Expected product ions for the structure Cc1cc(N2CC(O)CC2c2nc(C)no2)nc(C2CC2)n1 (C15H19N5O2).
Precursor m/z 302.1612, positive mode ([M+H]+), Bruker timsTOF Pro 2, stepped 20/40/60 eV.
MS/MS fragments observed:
strong (>30%): 302.163 [C15H20N5O2+]
medium (5-30%): 133.077 [C8H9N2+] 160.087 [C9H10N3+] 174.104 [C10H12N3+] 175.111 200.119 [C12H14N3+] 218.130 [C12H16N3O+]
weak (<5%): 176.083 [C9H10N3O+]
Collision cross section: 170.6
